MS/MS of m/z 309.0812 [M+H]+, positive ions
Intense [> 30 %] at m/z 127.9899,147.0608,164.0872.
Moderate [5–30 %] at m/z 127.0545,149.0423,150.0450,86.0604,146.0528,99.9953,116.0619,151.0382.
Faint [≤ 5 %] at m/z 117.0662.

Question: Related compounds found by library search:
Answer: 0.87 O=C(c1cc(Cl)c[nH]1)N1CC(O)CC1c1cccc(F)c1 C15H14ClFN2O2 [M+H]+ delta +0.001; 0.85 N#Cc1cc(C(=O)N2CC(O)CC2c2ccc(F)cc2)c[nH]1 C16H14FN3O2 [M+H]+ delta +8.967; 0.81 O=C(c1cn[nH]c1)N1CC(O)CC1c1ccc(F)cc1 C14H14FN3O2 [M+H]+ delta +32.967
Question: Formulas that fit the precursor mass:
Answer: C13H19ClFO3P (-1.7 ppm), C15H14ClFN2O2 (+3.7 ppm), C11H12F4N4S (+6.6 ppm); 65 CHNOPSFCl formulas within 10 ppm
Question: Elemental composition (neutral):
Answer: C15H14ClFN2O2
Question: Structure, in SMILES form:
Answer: O=C(c1cc(Cl)c[nH]1)N1CC(O)CC1c1ccc(F)cc1
Question: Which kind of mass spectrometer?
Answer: Bruker timsTOF Pro 2
Question: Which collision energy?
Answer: 40 eV
Question: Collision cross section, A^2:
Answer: 168.7
